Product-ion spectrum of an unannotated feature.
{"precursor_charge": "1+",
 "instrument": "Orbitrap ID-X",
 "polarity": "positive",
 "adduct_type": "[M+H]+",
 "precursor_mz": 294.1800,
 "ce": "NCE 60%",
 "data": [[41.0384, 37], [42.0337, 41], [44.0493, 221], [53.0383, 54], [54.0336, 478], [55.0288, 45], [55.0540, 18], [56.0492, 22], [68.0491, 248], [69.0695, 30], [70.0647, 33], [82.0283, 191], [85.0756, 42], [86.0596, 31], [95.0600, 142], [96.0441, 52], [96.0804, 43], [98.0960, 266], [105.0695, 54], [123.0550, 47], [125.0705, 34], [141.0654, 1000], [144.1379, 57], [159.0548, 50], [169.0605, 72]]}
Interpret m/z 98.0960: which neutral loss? C9H12N2O3
Neutral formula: C15H23N3O3
What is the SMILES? CCOCC1CCCN(C(=O)c2nc(C)c(C)[nH]c2=O)C1
